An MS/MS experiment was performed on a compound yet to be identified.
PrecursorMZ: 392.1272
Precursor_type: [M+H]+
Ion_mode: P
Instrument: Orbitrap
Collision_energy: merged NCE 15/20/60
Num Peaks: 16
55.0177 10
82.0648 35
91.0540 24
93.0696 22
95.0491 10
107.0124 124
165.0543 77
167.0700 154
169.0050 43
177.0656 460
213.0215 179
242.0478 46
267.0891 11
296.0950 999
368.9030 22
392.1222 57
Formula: C18H21N3O5S
Smiles: O=S(=O)(c1ccc2c(c1)OCCCO2)N1CCCC(Oc2cnccn2)C1
